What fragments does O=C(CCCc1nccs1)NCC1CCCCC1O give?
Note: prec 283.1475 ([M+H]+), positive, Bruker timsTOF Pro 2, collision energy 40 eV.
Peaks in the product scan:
95.086 ... 8 <C7H11+>
98.006 ... 11 <C4H4NS+>
126.038 ... 100 <C6H8NS+>
154.032 ... 64 <C7H8NOS+>
